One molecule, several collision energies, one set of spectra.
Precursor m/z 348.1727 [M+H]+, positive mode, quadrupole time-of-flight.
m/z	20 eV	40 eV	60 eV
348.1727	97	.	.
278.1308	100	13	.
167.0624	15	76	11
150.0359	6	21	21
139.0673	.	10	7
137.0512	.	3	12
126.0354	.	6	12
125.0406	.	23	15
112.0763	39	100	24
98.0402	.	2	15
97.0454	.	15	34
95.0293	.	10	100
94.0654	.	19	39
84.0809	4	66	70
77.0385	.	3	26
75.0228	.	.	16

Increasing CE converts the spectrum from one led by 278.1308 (C14H17FN3O2+) to one led by 95.0293 (C6H4F+).
FORMULA	C18H22FN3O3
SMILES	CC(C)C(=O)N1CCC(c2nc(COc3ccc(F)cc3)no2)CC1
NAME	1-(4-{3-[(4-fluorophenoxy)methyl]-1,2,4-oxadiazol-5-yl}piperidin-1-yl)-2-methylpropan-1-one
